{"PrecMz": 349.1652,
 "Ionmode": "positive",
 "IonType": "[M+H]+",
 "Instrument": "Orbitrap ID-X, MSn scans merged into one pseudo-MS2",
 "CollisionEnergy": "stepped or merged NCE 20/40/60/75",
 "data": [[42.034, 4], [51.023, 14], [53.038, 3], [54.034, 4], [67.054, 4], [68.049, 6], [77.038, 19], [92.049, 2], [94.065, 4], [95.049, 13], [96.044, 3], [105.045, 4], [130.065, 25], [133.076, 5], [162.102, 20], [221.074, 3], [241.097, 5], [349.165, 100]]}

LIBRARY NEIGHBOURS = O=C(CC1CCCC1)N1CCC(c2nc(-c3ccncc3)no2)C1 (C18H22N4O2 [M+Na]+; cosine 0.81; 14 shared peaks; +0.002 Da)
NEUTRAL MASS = 348.1586
FORMULA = C20H20N4O2
FRAGMENTS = 162.102 C9H12N3+; 130.065 C9H8N+; 77.038 C6H5+
DIAGNOSTIC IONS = 77.038 = phenyl
GROUPS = imide; benzene ring; pyrrolidine; pyrimidine
SMILES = Cc1cc(N2CC3C(=O)N(c4ccccc4)C(=O)C3C2)nc(C2CC2)n1
